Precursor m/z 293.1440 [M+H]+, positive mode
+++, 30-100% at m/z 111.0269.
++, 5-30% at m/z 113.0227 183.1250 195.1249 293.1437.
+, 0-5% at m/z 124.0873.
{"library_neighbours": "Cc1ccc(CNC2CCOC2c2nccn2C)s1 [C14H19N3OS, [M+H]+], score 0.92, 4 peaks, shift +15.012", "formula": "C14H20N4OS", "groups": "tertiary amine; morpholine; thiophene", "smiles": "CCn1cnnc1C1CN(Cc2sccc2C)CCO1", "instrument": "Bruker timsTOF Pro 2", "collision_energy": "20 eV", "ccs": "163.8"}
